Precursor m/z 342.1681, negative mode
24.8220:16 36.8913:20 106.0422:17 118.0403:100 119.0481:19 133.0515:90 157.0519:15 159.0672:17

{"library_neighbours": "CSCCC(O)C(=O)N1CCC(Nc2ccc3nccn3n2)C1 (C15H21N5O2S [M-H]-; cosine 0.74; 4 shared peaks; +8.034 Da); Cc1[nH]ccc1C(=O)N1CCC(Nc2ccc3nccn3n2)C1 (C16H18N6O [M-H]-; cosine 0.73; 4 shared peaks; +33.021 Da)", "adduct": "[M+HCOO]-", "formula": "C15H19N7", "fragments": "133.0515 C6H5N4-, 118.0403 C6H4N3-, 106.0422 C5H4N3-", "smiles": "Cn1cncc1CN1CCC(Nc2ccc3nccn3n2)C1", "name": "N-{imidazo[1,2-b]pyridazin-6-yl}-1-[(1-methyl-1H-imidazol-5-yl)methyl]pyrrolidin-3-amine", "instrument": "Bruker timsTOF Pro 2", "collision_energy": "60 eV", "ccs": "184.0"}
